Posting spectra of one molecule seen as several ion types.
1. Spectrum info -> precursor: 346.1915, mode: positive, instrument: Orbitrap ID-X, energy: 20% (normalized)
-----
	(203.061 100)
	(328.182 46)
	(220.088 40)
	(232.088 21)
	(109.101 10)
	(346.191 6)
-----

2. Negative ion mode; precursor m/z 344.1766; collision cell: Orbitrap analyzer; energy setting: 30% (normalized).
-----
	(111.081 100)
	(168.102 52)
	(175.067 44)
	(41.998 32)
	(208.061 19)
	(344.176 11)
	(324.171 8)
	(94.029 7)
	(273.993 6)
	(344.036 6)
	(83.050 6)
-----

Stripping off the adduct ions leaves 345.1842 from 346.1915 as [M+H]+; 345.1839 from 344.1766 as [M-H]-.
State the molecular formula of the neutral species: C19H24FN3O2
Label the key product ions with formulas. from the [M-H]- precursor, 324.171 C19H22N3O2-, 175.067 C10H8FN2-, 168.102 C9H14NO2-, 111.081 C7H11O-, 41.998 CNO-
Give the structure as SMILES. Cn1cc(-c2ccc(F)c(C(=O)NCC3(C)CCCCC3O)c2)cn1
